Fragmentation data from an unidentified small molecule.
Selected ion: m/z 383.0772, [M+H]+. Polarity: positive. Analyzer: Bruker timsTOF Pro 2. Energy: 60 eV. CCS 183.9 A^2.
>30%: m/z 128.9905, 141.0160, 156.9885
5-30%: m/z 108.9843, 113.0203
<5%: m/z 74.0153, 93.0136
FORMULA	C18H14ClF3N2O2
GROUPS	amide; benzene ring; piperazine; aryl fluoride; aryl chloride
SMILES	O=C(c1cccc(F)c1Cl)N1CCN(C(=O)c2c(F)cccc2F)CC1
